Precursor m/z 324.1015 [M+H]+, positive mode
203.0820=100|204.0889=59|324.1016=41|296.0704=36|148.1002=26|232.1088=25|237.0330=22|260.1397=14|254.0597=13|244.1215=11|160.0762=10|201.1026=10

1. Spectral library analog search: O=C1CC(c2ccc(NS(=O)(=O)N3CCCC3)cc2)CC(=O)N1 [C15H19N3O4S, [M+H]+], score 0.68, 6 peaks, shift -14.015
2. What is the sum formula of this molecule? C14H17N3O4S
3. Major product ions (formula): 296.0704 C12H14N3O4S+; 204.0889 C11H12N2O2+; 203.0820 C11H11N2O2+
4. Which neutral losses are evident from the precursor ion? C2H4 (ethylene) to 296.0704
5. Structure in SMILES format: O=C1CC(c2ccc(NS(=O)(=O)N3CCC3)cc2)CC(=O)N1
6. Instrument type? Bruker timsTOF Pro 2
7. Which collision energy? 20 eV
8. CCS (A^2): 166.5
